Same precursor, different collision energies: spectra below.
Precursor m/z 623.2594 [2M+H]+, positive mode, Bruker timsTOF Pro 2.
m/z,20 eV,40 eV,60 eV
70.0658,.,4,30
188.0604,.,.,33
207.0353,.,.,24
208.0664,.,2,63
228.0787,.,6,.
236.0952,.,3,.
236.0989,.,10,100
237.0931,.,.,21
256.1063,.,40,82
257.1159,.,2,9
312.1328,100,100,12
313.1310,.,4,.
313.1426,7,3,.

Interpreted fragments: 236.0989 C12H12F2N3+, 208.0664 C10H8F2N3+, 70.0658 C4H8N+. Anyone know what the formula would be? C15H16F3N3O. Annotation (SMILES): CCC(=O)N1CCC(Nc2cc(C#N)ccc2C(F)(F)F)C1.
